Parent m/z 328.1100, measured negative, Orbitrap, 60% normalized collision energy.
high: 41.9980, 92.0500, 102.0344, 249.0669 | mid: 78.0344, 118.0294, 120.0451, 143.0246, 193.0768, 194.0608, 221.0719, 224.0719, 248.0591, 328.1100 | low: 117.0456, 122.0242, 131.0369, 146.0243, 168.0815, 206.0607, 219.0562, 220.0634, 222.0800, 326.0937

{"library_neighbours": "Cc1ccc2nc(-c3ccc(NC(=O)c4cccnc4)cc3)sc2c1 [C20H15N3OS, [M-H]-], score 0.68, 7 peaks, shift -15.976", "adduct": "[M-H]-", "candidate_formulas": "C20H15N3O2 (+2.6 ppm), C19H20ClNO2 (-3.0 ppm), C17H19ClF3N (+4.4 ppm); 29 CHNOPSFCl formulas within 5 ppm", "formula": "C20H15N3O2", "rdbe": "15", "smiles": "c1(NC(=O)c2cccnc2)ccc(N2Cc3ccccc3C2=O)cc1"}
